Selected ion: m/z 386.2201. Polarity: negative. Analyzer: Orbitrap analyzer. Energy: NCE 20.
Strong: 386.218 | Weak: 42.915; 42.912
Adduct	[M-H]-
Neutral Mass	387.2270
Candidate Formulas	C20H29N5O3 (+0.9 ppm), C15H32F3N5OS (-1.5 ppm), C17H30FN5O4 (-2.1 ppm), C15H29F4N5O2 (+4.2 ppm), C17H35F2NO4S (+4.9 ppm); 22 CHNOPSFCl formulas within 5 ppm
Formula	C20H29N5O3
